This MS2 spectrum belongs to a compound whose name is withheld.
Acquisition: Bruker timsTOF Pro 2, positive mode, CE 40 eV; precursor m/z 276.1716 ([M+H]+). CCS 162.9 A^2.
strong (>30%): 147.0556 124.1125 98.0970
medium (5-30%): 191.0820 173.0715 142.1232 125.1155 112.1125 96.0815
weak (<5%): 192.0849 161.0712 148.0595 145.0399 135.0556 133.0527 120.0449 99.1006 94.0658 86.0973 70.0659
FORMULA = C15H21N3O2
SMILES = OC(CNc1nc2ccccc2o1)CN1CCCCC1
